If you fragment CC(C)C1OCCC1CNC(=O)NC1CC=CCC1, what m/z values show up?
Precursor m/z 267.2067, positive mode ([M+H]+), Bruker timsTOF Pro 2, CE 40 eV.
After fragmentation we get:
strong (>30%): 109.1021 81.0703 67.0547
medium (5-30%): 83.0862 79.0549 126.1282 71.0493 144.1387 107.0861
weak (<5%): 77.0392 65.0391 98.0979
